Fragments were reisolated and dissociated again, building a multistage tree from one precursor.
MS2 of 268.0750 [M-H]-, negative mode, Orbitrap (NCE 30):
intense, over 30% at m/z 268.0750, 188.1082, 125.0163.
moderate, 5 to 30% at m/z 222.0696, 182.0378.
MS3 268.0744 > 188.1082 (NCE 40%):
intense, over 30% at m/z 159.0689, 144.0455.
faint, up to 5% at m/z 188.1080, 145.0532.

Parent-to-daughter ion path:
C13H15ClNO3- -(CHClO2)-> C12H14NO-
{"formula": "C13H16ClNO3", "smiles": "CCC(C(=O)O)N(C)C(=O)c1ccc(C)cc1Cl"}
